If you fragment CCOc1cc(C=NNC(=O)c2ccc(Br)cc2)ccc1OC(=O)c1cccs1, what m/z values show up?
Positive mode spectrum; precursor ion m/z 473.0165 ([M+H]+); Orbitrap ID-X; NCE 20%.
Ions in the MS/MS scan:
high, above 30% of base peak at m/z 110.9898 [C5H3OS+], 182.9441 [C7H4BrO+], 473.0165 [C21H18BrN2O4S+].
mid, 5-30% at m/z 164.0705 [C9H10NO2+], 274.0538 [C14H12NO3S+].
low, below 5% at m/z 199.9704 [C7H7BrNO+].
